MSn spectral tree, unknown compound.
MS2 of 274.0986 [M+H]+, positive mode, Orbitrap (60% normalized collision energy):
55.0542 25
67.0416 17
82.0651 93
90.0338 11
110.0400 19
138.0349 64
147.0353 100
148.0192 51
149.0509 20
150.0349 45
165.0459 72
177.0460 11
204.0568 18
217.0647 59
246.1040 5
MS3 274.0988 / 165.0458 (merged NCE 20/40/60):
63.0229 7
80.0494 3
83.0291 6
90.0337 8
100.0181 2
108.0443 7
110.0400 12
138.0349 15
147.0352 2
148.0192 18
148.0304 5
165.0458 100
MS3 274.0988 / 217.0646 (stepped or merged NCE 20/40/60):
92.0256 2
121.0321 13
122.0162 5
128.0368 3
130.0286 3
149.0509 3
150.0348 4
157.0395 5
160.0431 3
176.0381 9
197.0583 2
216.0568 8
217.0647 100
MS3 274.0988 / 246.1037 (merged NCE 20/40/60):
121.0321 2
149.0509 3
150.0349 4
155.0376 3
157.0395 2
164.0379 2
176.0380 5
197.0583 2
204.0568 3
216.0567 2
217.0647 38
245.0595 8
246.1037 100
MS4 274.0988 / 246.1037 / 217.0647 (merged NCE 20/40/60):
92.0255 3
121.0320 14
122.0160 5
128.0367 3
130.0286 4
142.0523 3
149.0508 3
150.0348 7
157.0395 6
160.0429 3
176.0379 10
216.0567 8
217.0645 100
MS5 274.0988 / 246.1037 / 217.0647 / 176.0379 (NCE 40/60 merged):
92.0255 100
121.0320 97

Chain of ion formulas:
C14H13FN3O2+, minus C6H7NO gives C8H6FN2O+
C14H13FN3O2+, minus C3H5O gives C11H8FN3O+
C14H13FN3O2+, minus CO gives C13H13FN3O+, minus C2H5 gives C11H8FN3O+, minus C2H3N gives C9H5FN2O+
- What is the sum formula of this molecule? C14H12FN3O2
- Top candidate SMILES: CCCc1nc(-c2nc3cccc(F)c3c(=O)[nH]2)co1
